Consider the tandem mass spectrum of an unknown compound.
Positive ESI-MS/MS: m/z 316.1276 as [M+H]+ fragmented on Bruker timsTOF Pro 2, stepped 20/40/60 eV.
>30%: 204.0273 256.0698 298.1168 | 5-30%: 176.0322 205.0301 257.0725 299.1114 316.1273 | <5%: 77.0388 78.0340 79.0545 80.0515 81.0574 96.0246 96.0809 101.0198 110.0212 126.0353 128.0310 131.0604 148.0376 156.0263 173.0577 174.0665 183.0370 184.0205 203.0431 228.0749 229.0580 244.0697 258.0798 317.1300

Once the [M+H]+ adduct is accounted for, M = 316.1276 - 1.0073 = 315.1203 Da.
43 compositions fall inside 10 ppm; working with C14H16F3N3O2 (+2.7 ppm; RDBE 7).
Explained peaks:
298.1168 C14H15F3N3O+, loss of water (H2O)
256.0698 C11H9F3N3O+, loss of C3H8O
204.0273 C8H5F3NO2+, loss of C6H12N2
203.0431 C8H6F3N2O+, loss of C6H11NO
183.0370 C8H5F2N2O+, loss of C6H12FNO
176.0322 C7H5F3NO+, loss of C7H12N2O
128.0310 C6H4F2N+, loss of C8H13FN2O2
79.0545 C6H7+, loss of C8H10F3N3O2
77.0388 C6H5+, loss of C8H12F3N3O2
Proposed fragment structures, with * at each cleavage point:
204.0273 *C(=O)c1cccn(CC(F)(F)F)c1=O
176.0322 *c1cccn(CC(F)(F)F)c1=O
Match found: C14H16F3N3O2 / NC12CCC1CN(C(=O)c1cccn(CC(F)(F)F)c1=O)C2
